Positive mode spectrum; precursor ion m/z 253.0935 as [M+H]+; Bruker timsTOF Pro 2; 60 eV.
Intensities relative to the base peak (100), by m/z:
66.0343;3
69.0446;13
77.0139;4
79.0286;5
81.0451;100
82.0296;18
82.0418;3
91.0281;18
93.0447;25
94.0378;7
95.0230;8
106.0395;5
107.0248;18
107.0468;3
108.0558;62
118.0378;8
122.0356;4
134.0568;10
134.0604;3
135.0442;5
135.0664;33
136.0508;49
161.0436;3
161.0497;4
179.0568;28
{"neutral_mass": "252.0859", "formula": "C10H12N4O4", "smiles": "COC(=O)CCc1nc2c([nH]1)c(=O)[nH]c(=O)n2C"}
